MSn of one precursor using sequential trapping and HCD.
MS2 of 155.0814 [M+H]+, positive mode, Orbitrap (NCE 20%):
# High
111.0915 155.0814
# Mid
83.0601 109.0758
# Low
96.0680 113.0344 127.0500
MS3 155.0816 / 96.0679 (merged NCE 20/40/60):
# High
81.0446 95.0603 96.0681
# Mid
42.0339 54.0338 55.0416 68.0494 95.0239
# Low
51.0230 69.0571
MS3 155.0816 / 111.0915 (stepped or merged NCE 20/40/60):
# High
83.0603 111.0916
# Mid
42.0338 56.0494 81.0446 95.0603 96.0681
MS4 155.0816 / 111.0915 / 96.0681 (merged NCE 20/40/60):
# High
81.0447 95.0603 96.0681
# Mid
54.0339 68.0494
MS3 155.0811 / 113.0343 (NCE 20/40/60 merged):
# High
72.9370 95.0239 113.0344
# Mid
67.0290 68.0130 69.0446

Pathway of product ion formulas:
C7H11N2O2+, minus C2H3O2 gives C5H8N2+
C7H11N2O2+, minus CO2 gives C6H11N2+, minus CH3 gives C5H8N2+
C7H11N2O2+, minus C3H6 gives C4H5N2O2+
Elemental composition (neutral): C7H10N2O2. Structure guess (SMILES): O=C(O)c1cn(C)nc1CC.
